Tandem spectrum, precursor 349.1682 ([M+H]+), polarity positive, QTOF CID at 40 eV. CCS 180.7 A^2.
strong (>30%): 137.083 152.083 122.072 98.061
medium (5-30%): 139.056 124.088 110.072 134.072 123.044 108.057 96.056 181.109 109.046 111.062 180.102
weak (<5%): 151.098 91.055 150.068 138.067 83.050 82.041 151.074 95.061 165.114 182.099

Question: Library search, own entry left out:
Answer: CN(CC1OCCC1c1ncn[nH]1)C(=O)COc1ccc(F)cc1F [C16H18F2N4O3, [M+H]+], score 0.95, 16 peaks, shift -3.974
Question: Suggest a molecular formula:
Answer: C17H21FN4O3
Question: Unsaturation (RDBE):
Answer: 9
Question: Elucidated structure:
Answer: C1CC(c2ncn[nH]2)C(CN(C)C(=O)COc2cc(C)ccc2F)O1
